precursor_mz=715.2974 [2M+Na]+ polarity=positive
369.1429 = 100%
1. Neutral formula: C18H22N2O5
2. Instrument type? Bruker timsTOF Pro 2
3. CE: 20 eV
4. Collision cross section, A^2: 256.2
